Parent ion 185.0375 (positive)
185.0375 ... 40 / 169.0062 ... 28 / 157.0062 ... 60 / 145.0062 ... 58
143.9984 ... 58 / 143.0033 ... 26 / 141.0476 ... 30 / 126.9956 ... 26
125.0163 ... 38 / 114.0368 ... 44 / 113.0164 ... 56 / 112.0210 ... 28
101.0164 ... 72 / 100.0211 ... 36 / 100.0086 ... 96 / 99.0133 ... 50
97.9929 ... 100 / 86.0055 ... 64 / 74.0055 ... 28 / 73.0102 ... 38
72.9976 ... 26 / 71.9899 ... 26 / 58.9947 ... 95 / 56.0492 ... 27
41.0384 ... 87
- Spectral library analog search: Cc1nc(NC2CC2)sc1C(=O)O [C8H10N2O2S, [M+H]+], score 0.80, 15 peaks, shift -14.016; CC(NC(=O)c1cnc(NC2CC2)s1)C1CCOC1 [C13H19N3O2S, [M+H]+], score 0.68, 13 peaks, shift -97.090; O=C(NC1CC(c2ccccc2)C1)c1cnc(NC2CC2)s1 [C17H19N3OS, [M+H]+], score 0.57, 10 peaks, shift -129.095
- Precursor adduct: [M+H]+
- What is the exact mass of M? 184.0306
- Predicted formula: C7H8N2O2S
- Resolved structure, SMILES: O=C(O)c1cnc(NC2CC2)s1
- Instrument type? Orbitrap ID-X
- CE: NCE 45
